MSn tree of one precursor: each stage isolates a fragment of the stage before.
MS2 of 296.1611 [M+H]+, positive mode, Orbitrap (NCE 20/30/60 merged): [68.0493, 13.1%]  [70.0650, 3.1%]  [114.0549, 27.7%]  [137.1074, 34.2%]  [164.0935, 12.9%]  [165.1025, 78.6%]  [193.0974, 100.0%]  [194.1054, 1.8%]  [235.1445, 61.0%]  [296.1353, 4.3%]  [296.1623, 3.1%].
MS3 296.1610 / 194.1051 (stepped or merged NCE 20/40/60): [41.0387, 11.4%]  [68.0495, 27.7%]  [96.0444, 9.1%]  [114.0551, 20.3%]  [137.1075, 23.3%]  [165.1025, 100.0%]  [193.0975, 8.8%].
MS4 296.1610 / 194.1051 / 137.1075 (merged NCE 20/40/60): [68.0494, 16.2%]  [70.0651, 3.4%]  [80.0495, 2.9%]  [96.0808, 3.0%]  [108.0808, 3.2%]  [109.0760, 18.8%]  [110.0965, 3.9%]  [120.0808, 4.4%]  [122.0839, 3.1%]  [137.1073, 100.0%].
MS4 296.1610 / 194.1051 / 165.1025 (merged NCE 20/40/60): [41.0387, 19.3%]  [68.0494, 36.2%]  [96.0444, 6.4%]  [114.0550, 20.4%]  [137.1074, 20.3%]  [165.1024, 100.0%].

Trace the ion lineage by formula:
C14H22N3O4+, minus C4H8NO2 gives C10H14N2O2+, minus C2HO2 gives C8H13N2+
C14H22N3O4+, minus C4H8NO2 gives C10H14N2O2+, minus CHO gives C9H13N2O+
1. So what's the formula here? C14H21N3O4
2. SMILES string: CC(CC12CCCN1C(=O)C1CCCN1C2=O)OC(N)=O
3. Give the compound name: 1-(5,10-dioxo-2,3,5a,6,7,8-hexahydro-1H-dipyrrolo[1,2-d:1',2'-f]pyrazin-10a-yl)propan-2-yl carbamate
